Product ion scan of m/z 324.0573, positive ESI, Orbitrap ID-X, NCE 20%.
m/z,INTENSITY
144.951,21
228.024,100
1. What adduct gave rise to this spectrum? [M+H]+
2. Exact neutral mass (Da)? 323.0495
3. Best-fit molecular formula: C14H14ClN3O2S
4. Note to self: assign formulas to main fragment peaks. 228.024 C10H11ClNOS+, 144.951 C5H2ClOS+
5. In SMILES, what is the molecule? O=C(c1ccc(Cl)s1)N1CCCC(Oc2cnccn2)C1
